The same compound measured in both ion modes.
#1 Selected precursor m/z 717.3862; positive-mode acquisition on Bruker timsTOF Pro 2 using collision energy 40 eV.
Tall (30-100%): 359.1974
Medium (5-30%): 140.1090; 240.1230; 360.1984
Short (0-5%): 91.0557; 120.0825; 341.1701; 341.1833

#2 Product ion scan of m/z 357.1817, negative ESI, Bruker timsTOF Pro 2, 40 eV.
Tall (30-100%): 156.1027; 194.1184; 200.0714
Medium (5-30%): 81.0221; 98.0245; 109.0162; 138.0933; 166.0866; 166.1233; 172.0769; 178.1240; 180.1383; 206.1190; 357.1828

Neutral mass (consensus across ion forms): 358.1895 from 717.3862 as [2M+H]+; 358.1890 from 357.1817 as [M-H]-
1. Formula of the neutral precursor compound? C20H26N2O4
2. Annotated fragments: from the [2M+H]+ precursor, 359.1974 C20H27N2O4+; 240.1230 C12H18NO4+; 120.0825 C8H10N+; 91.0557 C7H7+
3. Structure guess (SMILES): O=C(O)CCC1CCCN(C(=O)C2CC(=O)N(Cc3ccccc3)C2)C1
